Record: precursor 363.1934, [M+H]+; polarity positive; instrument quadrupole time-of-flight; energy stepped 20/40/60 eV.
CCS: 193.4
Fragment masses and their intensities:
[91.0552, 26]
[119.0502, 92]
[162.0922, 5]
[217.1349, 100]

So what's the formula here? C20H22N6O. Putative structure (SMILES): Cc1ccc(C(=O)N2CCN(Cc3nnnn3-c3ccccc3)CC2)cc1.
